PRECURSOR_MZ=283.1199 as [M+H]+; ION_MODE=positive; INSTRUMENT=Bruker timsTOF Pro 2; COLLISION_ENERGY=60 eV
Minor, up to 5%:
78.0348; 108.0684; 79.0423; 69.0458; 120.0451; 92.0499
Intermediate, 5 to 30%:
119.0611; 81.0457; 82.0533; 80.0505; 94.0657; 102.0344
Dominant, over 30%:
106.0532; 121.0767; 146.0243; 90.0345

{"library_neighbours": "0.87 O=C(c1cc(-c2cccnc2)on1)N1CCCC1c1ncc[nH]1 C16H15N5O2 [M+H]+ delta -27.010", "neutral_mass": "282.1117", "formula": "C15H14N4O2", "fragments": "146.0243 C8H4NO2+; 121.0767 C7H9N2+; 119.0611 C7H7N2+; 106.0532 C6H6N2+; 90.0345 C6H4N+; 82.0533 C4H6N2+; 81.0457 C4H5N2+; 80.0505 C5H6N+", "smiles": "O=C(c1cc2ncccc2o1)N1CCCC1c1ncc[nH]1", "name": "2-(1-{furo[3,2-b]pyridine-2-carbonyl}pyrrolidin-2-yl)-1H-imidazole"}
